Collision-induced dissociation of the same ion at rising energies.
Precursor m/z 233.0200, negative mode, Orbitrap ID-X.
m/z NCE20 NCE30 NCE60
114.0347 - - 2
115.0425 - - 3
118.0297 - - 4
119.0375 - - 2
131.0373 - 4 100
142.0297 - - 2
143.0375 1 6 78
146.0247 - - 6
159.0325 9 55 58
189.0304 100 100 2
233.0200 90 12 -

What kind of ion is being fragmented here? [M-H]-
Annotate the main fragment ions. 189.0304 C9H5N2O3-, 159.0325 C9H5NO2-, 143.0375 C9H5NO-
Chemical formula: C10H6N2O5
SMILES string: O=C(O)c1c[nH]c2c([N+](=O)[O-])cccc2c1=O
